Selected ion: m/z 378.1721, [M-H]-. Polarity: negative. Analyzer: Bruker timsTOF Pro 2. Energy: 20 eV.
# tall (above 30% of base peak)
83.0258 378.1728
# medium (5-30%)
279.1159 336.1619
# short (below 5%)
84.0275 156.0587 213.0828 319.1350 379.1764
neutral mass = 379.1790
precursor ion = C16H24N7O2S-
fragments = 336.1619 C14H22N7OS-; 83.0258 C3H3N2O-
formula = C16H25N7O2S
rdbe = 8
groups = amide; tertiary amine; piperazine
smiles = CCCCc1nnc(NC(=O)CN2CCN(Cc3noc(C)n3)CC2)s1
